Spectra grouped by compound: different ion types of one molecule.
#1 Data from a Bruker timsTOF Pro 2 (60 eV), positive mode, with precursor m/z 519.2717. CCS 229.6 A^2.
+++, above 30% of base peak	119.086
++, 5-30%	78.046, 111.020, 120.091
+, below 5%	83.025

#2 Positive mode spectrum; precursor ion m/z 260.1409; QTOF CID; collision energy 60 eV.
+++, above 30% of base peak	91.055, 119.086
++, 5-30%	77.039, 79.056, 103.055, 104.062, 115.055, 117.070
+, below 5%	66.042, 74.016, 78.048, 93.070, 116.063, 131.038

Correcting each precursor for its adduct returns 259.1322 from 519.2717 as [2M+H]+, 259.1336 from 260.1409 as [M+H]+.
Q: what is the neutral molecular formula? C14H17N3O2
Formula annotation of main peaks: from the [M+H]+ precursor, 119.086 C9H11+; 104.062 C8H8+; 103.055 C8H7+; 91.055 C7H7+; 77.039 C6H5+
Q: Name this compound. N-[(2,6-dimethylphenyl)methyl]-N,3-dimethyl-1,2,4-oxadiazole-5-carboxamide
Connectivity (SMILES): Cc1noc(C(=O)N(C)Cc2c(C)cccc2C)n1
